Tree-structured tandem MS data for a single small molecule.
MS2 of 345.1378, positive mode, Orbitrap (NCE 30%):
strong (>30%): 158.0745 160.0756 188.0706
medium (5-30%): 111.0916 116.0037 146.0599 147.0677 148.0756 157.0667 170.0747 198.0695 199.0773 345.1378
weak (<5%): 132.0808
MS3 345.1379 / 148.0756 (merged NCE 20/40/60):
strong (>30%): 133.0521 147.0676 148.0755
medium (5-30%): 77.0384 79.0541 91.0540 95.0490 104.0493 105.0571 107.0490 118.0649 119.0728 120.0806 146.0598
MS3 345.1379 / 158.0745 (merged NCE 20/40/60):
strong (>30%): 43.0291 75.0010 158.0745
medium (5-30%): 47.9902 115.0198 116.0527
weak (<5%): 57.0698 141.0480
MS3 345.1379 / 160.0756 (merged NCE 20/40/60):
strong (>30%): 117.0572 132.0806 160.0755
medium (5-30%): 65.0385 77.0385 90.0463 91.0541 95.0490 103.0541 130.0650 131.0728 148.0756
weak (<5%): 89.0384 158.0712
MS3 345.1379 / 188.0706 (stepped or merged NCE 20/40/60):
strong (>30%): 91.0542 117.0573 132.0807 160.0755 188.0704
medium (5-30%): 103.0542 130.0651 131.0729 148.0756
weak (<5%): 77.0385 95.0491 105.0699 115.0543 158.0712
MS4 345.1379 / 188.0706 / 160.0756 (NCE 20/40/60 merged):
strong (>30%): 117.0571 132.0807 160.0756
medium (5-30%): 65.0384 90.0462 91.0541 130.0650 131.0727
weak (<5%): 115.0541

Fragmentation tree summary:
C17H21N4O2S+, minus C8H11N3OS gives C9H10NO+
C17H21N4O2S+, minus C11H9NO2 gives C6H12N3S+
C17H21N4O2S+, minus C7H11N3OS gives C10H10NO+
C17H21N4O2S+, minus C6H11N3S gives C11H10NO2+, minus CO gives C10H10NO+
1. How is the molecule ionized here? [M+H]+
2. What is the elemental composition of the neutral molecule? C17H20N4O2S
3. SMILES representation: CC(C)Cc1nnc(NC(=O)COc2cccc3c2ccn3C)s1
